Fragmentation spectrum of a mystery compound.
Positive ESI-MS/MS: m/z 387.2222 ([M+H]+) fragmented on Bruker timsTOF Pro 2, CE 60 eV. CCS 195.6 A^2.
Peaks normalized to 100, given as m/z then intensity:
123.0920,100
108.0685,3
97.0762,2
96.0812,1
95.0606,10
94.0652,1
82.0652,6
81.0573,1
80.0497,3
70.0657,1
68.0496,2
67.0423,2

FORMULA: C21H30N4OS
SMILES: CCc1nn(C)cc1CN1CCC2(CC1)CC2N(Cc1ccsc1)C(C)=O
